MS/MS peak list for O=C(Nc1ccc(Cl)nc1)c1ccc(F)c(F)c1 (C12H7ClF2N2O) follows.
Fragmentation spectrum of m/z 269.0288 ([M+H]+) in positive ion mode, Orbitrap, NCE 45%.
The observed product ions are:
• 94.029 — 3,
• 128.013 — 2,
• 129.021 — 28 = C5H6ClN2+,
• 130.005 — 72,
• 140.030 — 4 = C7H4F2N+,
• 141.015 — 100 = C7H3F2O+,
• 155.001 — 15 = C6H4ClN2O+,
• 178.046 — 6,
• 205.057 — 5 = C11H7F2N2+,
• 233.053 — 20 = C12H7F2N2O+,
• 269.029 — 18 = C12H8ClF2N2O+
